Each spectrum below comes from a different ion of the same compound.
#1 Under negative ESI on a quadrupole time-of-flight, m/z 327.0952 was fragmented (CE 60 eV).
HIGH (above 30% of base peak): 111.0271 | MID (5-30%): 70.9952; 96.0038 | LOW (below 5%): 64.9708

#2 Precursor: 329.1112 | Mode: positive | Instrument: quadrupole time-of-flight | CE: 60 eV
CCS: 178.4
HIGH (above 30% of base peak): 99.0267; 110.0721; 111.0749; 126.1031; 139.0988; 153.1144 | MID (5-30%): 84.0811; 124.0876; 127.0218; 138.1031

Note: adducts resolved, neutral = 328.1025 from 327.0952 as [M-H]-, 328.1039 from 329.1112 as [M+H]+.
Q: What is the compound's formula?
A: C13H20N4O2S2
Q: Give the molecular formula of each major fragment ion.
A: from the [M+H]+ precursor, 153.1144 C7H13N4+; 139.0988 C6H11N4+; 126.1031 C6H12N3+; 110.0721 C5H8N3+; 99.0267 C5H7S+
Q: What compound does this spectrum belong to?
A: 4,5-dimethyl-N-{[4-methyl-5-(propan-2-yl)-4H-1,2,4-triazol-3-yl]methyl}thiophene-2-sulfonamide
Q: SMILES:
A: Cn1c(CNS(=O)(=O)c2cc(C)c(C)s2)nnc1C(C)C
